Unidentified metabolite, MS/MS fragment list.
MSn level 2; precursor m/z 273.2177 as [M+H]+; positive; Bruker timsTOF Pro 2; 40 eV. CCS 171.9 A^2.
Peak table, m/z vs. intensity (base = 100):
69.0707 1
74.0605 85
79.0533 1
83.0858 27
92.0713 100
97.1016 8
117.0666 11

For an [M+H]+ ion, the uncharged species has mass 273.2177 - 1.0073 = 272.2104 Da.
We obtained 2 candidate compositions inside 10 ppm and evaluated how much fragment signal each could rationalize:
C14H28N2O3 +1.6 ppm, 99%
C12H25FN6 -7.5 ppm, 52%
The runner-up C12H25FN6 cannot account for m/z 92.0713, which C14H28N2O3 explains as C3H10NO2+.
C14H28N2O3 (+1.6 ppm, RDBE 2) gives the best fit to the product ions.
Product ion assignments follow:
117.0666 C4H9N2O2+, loss of C10H20O
97.1016 C7H13+, loss of C7H16N2O3
92.0713 C3H10NO2+, loss of C11H19NO
83.0858 C6H11+, loss of C8H18N2O3
74.0605 C3H8NO+, loss of C11H21NO2
This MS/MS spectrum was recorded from CC(C)C1CCCC(NC(=O)NC(CO)CO)CC1, which has the formula C14H28N2O3.
Similar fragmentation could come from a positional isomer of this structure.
